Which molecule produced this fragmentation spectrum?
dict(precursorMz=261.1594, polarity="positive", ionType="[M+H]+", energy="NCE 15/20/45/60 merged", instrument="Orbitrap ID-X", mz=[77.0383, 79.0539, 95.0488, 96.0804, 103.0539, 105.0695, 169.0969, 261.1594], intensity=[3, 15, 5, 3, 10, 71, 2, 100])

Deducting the [M+H]+ adduct from the precursor gives 261.1594 - 1.0073 = 260.1521 Da.
There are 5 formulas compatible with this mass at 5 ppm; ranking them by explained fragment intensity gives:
C15H20N2O2 -1.4 ppm, 100%
C8H17FN8O +4.6 ppm, 89%
C8H20N8S -4.0 ppm, 86%
C10H21ClN6 +1.9 ppm, 16%
Result: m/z 169.0969 explained (C8H13N2O2+, C15H20N2O2); not explained (C8H17FN8O).
Result: C15H20N2O2 explains the most MS/MS signal at -1.4 ppm, RDBE 7.
My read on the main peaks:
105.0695 C8H9+, loss of C7H12N2O2
103.0539 C8H7+, loss of C7H14N2O2
96.0804 C6H10N+, loss of C9H11NO2
95.0488 C6H7O+, loss of C9H14N2O
79.0539 C6H7+, loss of C9H14N2O2
What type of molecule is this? Organoheterocyclic compounds / Azaspirodecane derivatives
Assigned: fenspiride / C15H20N2O2 / O=C1NCC2(CCN(CCc3ccccc3)CC2)O1
